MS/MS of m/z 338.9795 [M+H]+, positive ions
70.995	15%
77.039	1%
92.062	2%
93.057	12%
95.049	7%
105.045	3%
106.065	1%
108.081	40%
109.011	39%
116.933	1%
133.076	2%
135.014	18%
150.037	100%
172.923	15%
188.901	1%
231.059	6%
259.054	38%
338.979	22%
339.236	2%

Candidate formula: C13H11BrN2O2S
Neutral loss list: BrH (hydrogen bromide) to 259.054
Connectivity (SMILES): c1cc(C(=O)NC(=S)N(C)c2ccccc2)oc1Br
MS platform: Orbitrap ID-X
Energy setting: merged NCE 15/20/60
